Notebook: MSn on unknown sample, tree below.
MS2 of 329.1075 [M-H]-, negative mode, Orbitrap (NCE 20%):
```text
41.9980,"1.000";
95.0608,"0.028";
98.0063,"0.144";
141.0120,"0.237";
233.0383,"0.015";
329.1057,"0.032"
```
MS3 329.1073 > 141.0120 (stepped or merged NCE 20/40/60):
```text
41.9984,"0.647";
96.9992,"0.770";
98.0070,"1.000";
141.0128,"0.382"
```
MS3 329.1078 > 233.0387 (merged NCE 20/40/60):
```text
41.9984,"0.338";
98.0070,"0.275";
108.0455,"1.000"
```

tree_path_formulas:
C16H17N4O2S- -(C11H12N2O)-> C5H5N2OS-
C16H17N4O2S- -(C5H8N2)-> C11H9N2O2S-
FORMULA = C16H18N4O2S
SMILES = Cc1cc(C)n(C(CNC(=O)Nc2cccs2)c2ccco2)n1
